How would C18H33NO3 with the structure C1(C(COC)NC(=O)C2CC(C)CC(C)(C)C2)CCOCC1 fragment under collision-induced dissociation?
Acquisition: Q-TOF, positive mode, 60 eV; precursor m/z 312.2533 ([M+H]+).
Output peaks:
mz,intensity,formula
67.0544,104,C5H7+
69.0702,999,C5H9+
77.0388,138,C6H5+
79.0542,85,C6H7+
81.0698,146,C6H9+
83.0495,104,C5H7O+
83.0856,546,C6H11+
91.0542,125,C7H7+
CCS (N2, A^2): 179.8
